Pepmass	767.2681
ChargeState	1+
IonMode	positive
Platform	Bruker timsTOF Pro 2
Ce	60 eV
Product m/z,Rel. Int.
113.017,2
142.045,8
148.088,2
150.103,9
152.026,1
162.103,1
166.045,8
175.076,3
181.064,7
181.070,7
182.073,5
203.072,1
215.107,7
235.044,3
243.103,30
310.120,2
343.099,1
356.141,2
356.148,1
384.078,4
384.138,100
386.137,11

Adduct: [2M+H]+. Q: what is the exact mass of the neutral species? 383.1304. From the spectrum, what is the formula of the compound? C20H21N3O3S. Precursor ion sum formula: C40H43N6O6S2+. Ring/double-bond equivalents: 12. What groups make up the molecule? phenol; thioether; benzene ring. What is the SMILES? C=CCn1c(SCc2cc(=O)oc3cc(O)c(CC)cc23)nnc1C1CC1.
